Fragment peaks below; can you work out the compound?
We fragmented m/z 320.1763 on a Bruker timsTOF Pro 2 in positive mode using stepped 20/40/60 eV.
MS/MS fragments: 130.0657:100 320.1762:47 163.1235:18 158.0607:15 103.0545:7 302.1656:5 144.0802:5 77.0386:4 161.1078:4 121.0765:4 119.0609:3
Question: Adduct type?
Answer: [M+H]+
Question: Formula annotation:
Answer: C20H21N3O
Question: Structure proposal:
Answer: c1cccc2[nH]cc(CC(=O)Nc3ccccc3N3CCCC3)c12
